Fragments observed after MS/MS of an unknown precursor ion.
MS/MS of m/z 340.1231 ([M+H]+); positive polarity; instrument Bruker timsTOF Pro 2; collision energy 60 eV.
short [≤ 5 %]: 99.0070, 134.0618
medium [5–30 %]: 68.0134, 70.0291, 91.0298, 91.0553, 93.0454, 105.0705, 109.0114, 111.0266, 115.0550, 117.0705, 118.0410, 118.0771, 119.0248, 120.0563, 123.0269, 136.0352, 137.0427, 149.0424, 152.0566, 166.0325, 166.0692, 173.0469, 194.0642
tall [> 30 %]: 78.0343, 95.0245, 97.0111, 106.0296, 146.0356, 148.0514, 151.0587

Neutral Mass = 339.1154
Precursor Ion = C17H18N5OS+
Fragments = 151.0587 C9H11S+; 123.0269 C7H7S+; 119.0248 C6H3N2O+; 106.0296 C6H4NO+; 97.0111 C5H5S+; 91.0298 C5H3N2+; 78.0343 C5H4N+; 68.0134 C3H2NO+
Formula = C17H17N5OS
Rdbe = 12
Groups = amide; pyridine; piperidine; thiophene
Smiles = O=C(c1ccc(-n2cncn2)nc1)N1CCC(c2ccsc2)CC1
